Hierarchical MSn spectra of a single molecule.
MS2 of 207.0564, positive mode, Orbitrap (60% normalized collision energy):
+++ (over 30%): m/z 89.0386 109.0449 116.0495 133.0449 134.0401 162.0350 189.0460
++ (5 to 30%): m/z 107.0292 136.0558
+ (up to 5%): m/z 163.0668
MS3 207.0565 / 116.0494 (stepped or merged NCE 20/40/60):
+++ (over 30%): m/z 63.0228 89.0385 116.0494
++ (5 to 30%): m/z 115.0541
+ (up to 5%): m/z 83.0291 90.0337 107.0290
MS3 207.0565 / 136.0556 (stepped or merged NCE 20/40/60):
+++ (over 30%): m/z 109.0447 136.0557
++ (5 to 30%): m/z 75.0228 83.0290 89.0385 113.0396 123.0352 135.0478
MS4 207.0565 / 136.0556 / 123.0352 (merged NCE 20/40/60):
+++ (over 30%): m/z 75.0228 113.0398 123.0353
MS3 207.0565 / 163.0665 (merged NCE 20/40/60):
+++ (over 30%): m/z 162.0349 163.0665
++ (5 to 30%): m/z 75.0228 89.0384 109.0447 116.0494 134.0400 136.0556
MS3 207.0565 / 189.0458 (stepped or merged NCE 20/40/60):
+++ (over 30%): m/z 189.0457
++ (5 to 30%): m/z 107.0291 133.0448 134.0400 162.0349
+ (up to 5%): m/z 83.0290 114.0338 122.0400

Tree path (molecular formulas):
C10H8FN2O2+, minus CO2 gives C9H8FN2+
C10H8FN2O2+, minus H2O gives C10H6FN2O+
- Which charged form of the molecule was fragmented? [M+H]+
- Best-fit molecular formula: C10H7FN2O2
- Any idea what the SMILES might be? C(=O)(O)c1cn[nH]c1-c1ccccc1F
- Known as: 3-(2-FLUOROPHENYL)-1H-PYRAZOLE-4-CARBOXYLIC ACID
